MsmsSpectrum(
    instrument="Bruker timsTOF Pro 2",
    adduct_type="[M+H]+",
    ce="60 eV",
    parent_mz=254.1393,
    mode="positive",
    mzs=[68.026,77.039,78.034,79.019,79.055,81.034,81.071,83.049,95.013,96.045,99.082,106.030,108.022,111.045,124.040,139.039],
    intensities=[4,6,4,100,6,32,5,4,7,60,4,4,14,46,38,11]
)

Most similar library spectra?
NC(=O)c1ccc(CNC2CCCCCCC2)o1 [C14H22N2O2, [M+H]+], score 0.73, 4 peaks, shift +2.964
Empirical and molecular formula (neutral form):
C13H19NO4
Count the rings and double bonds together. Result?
5
Substructure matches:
amide; methoxy; furan
SMILES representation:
COCc1ccc(C(=O)NC2(C)CCCOC2)o1
Name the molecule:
5-(methoxymethyl)-N-(3-methyloxan-3-yl)furan-2-carboxamide
